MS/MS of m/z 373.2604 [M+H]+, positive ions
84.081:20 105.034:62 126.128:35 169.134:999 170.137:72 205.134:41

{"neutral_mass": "372.2525", "formula": "C21H32N4O2", "fragments": "205.134 C12H17N2O+, 169.134 C9H17N2O+, 105.034 C7H5O+", "name": "4-benzamido-N-[2-(1-methylpiperidin-4-yl)ethyl]piperidine-1-carboxamide", "smiles": "C(CC1CCN(C)CC1)NC(=O)N1CCC(NC(=O)c2ccccc2)CC1", "instrument": "Bruker timsTOF Pro 2", "collision_energy": "40 eV", "ccs": "187.8"}
